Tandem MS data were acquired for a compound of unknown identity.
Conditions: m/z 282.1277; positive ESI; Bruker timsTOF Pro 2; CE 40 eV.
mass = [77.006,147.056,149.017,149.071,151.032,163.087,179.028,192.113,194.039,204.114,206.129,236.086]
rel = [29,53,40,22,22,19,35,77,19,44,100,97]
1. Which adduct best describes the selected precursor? [M+H]+
2. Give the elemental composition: C13H19N3O2S
3. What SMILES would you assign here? CCCNC(=O)c1ccc(N2CCS(=O)CC2)nc1
